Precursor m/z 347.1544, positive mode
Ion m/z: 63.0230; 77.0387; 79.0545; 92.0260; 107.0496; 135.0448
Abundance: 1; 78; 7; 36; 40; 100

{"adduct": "[M+H]+", "candidate_formulas": "C17H19F5N2 (+0.8 ppm), C17H22N4O2S (+2.2 ppm), C16H26O6S (+6.1 ppm), C14H28F2O3S2 (+6.7 ppm); 68 CHNOPSFCl formulas within 10 ppm", "formula": "C17H22N4O2S", "diagnostic_ions": "135.0448 = methylenedioxybenzyl or methoxybenzoyl, 77.0387 = phenyl", "groups": "amide, methoxy, benzene ring", "smiles": "CCc1nsc(N2CCCN(C(=O)c3ccc(OC)cc3)CC2)n1", "instrument": "Bruker timsTOF Pro 2", "collision_energy": "60 eV", "ccs": "176.8"}
